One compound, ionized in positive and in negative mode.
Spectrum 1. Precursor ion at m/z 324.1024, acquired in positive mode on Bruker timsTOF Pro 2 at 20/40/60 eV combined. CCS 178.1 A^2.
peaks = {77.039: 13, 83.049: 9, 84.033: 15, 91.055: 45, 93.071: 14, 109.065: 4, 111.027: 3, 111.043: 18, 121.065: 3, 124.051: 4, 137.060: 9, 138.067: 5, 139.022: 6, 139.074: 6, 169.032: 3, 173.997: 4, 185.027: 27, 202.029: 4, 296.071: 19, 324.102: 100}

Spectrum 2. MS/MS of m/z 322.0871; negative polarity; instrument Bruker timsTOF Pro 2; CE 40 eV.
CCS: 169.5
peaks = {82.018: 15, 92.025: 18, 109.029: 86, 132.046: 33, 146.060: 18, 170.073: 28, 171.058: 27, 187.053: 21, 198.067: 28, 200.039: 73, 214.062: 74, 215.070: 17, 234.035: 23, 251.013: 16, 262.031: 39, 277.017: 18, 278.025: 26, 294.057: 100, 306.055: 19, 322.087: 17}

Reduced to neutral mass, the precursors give 323.0951 from 324.1024 as [M+H]+, 323.0944 from 322.0871 as [M-H]-.
{"formula": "C14H17N3O4S", "fragments": "from the [M-H]- precursor, 294.057 C12H12N3O4S-, 278.025 C11H8N3O4S-, 262.031 C11H8N3O3S-, 234.035 C10H8N3O2S-, 200.039 C8H10NO3S-", "smiles": "CCOc1cncc(NS(=O)(=O)c2cc(C)ccc2OC)n1"}
